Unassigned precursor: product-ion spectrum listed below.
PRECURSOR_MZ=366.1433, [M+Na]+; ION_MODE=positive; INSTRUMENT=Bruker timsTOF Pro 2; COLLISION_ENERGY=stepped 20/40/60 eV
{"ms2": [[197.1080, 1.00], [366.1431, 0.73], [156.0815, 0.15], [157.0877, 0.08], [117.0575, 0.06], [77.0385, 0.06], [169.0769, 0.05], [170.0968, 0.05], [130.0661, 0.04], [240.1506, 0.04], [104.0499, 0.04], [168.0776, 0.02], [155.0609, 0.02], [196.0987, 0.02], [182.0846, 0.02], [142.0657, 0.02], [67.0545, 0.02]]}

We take [M+Na]+, so the intact neutral weighs 366.1433 - 22.9892 = 343.1541 Da.
Formula: C18H21N3O4, +2.5 ppm, RDBE 10 (one of 50 candidates at 10 ppm).
Product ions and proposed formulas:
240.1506 C15H18N3+, loss of C3H3NaO4
197.1080 C13H13N2+, loss of C5H8NNaO4
169.0769 C11H9N2+, loss of C7H12NNaO4
104.0499 C7H6N+, loss of C11H15N2NaO4
77.0385 C6H5+, loss of C12H16N3NaO4; phenyl
Parts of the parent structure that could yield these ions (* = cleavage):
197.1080 *Cc1nn(-c2ccccc2)c2c1CCC2
77.0385 *c1ccccc1
Identification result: {1-phenyl-1H,4H,5H,6H-cyclopenta[c]pyrazol-3-yl}methyl 2-[(methoxycarbonyl)(methyl)amino]acetate (C18H21N3O4) with SMILES COC(=O)N(C)CC(=O)OCc1nn(-c2ccccc2)c2c1CCC2.
